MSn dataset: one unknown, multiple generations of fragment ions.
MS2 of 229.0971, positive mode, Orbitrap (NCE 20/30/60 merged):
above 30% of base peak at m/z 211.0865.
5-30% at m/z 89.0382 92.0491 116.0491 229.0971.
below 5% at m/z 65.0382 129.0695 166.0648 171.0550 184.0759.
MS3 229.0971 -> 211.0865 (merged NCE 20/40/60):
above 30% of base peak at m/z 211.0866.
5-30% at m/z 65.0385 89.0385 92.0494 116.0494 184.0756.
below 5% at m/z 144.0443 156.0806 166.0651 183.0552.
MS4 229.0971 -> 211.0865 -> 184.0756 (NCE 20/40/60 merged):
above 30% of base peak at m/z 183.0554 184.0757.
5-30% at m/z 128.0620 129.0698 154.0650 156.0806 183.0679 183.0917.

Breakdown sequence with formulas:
C13H13N2O2+ -(H2O)-> C13H11N2O+ -(CHN)-> C12H10NO+
What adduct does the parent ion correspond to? [M+H]+. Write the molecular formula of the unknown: C13H12N2O2. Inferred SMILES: O=C(O)c1ccccc1-n1ccc(C2CC2)n1.
